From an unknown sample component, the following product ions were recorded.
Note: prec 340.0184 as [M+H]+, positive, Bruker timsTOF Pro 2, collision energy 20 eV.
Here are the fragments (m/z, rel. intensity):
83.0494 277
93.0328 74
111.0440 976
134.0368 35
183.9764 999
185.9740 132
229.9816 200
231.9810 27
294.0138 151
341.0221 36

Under [M+H]+, neutral M equals 340.0184 - 1.0073 = 339.0111 Da.
Elemental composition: C14H14BrNO4, +1.5 ppm, RDBE 8.
Annotated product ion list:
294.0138 C13H13BrNO2+, loss of formic acid (or H2O + CO) (CH2O2)
229.9816 C8H9BrNO2+, loss of C6H6O2
183.9764 C7H7BrN+, loss of C7H8O4
134.0368 C8H6O2+, loss of C6H9BrNO2
111.0440 C6H7O2+, loss of C8H8BrNO2
93.0328 C6H5O+, loss of C8H10BrNO3
83.0494 C5H7O+, loss of C9H8BrNO3
Formula C14H14BrNO4 - structure O=C(O)C(NC(=O)C1C2COCC21)c1ccccc1Br.
